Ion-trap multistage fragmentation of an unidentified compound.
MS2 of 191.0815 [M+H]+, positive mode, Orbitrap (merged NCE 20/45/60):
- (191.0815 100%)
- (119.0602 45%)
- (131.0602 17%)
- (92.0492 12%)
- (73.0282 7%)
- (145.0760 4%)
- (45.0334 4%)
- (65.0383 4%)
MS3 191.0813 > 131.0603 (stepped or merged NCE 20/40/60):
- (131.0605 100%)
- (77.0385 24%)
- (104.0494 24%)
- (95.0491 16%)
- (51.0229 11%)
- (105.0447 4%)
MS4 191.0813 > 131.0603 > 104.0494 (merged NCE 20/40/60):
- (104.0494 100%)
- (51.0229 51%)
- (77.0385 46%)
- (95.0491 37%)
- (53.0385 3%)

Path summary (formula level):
C10H11N2O2+ -(C2H4O2)-> C8H7N2+ -(CHN)-> C7H6N+
1. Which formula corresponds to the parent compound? C10H10N2O2
2. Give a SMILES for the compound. c1nc2ccccc2n1CCC(=O)O
